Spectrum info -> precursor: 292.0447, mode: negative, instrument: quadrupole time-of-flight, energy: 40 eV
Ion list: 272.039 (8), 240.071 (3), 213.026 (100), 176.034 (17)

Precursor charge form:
[M-H]-
Calc. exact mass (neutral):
293.0522
Which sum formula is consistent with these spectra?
C14H12FNO3S
Detected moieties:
ester, amide, methoxy, benzene ring, thiophene, aryl fluoride
Suggested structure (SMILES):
COC(=O)c1ccc(F)c(NC(=O)Cc2cccs2)c1
